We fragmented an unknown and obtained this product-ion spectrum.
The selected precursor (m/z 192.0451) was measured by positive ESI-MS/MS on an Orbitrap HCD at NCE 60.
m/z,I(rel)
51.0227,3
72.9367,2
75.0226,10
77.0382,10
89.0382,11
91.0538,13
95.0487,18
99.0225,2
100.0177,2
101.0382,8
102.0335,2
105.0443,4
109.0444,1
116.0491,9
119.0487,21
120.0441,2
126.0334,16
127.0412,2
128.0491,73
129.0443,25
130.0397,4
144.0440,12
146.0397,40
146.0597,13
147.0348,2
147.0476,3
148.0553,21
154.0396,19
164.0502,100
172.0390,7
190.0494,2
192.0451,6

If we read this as [M+H]+, the neutral should be 192.0451 - 1.0073 = 191.0378 Da.
For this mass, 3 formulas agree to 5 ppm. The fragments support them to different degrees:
C5H7ClFN5 +2.2 ppm, 44%
C10H6FNO2 -2.3 ppm, 85%
C13H5NO +3.7 ppm, 36%
Second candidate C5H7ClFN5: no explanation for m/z 164.0502. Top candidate C10H6FNO2: C9H7FNO+.
Highest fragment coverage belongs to C10H6FNO2, which deviates by -2.3 ppm and has RDBE 8.
Interpreting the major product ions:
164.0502 C9H7FNO+, loss of carbon monoxide (CO)
148.0553 C9H7FN+, loss of carbon dioxide (CO2)
146.0397 C9H5FN+, loss of formic acid (or H2O + CO) (CH2O2)
128.0491 C9H6N+, loss of CHFO2
126.0334 C9H4N+, loss of CH3FO2
Fragmentation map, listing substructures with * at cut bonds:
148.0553 *c1cnc2c(F)cccc2c1
146.0397 *c1cnc2c(F)cccc2c1
128.0491 *c1cnc2c(*)cccc2c1
126.0334 *c1cnc2c(*)cccc2c1
We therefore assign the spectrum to O=C(O)c1cnc2c(F)cccc2c1, a compound of formula C10H6FNO2.
